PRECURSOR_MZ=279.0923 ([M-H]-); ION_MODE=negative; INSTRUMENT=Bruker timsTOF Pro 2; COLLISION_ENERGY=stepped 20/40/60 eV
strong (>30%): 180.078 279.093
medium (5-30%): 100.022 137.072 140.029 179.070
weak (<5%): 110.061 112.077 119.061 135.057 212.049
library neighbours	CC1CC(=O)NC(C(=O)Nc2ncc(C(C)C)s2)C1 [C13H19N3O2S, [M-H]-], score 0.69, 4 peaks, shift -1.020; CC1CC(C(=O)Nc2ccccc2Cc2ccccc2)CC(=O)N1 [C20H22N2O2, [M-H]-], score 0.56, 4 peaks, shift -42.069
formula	C12H16N4O2S
smiles	C1CC1c1nnc(NC(=O)N2CCC3CC3(O)C2)s1
